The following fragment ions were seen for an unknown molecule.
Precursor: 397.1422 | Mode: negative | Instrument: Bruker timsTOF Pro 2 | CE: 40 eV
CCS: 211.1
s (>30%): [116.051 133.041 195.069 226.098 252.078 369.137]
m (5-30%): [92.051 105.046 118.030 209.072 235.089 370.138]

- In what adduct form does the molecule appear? [M-H]-
- Neutral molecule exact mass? 398.1491
- Deduce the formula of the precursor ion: C22H17N6O2-
- Determine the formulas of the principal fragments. 252.078 C14H10N3O2-; 235.089 C15H11N2O-; 226.098 C13H12N3O-; 133.041 C7H5N2O-; 116.051 C8H6N-
- The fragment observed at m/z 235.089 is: C15H11N2O-
- Fragment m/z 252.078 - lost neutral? C8H7N3
- Formula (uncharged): C22H18N6O2
- Rings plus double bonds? 17
- Groups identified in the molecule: amide; benzene ring; pyridine
- Tentative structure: O=C(NCc1ccncc1)c1ccc(NC(=O)c2cccc(-n3ccnn3)c2)cc1
